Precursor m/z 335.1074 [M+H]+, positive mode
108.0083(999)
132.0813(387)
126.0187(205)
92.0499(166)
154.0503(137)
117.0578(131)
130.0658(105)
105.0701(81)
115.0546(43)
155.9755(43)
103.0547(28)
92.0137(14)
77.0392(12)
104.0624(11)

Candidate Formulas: C11H21F2O7P (+2.5 ppm), C16H18N2O4S (+4.2 ppm), C19H15ClN4 (+4.8 ppm), C15H17F3O5 (-8.0 ppm), C11H23ClO9 (-8.8 ppm); 89 CHNOPSFCl formulas within 10 ppm
Formula: C16H18N2O4S
Smiles: CCn1cc(S(=O)(=O)N2CCc3ccccc3C2)cc1C(=O)O
Name: 1-ethyl-4-(1,2,3,4-tetrahydroisoquinoline-2-sulfonyl)-1H-pyrrole-2-carboxylic acid
Instrument: Bruker timsTOF Pro 2
Collision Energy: 60 eV
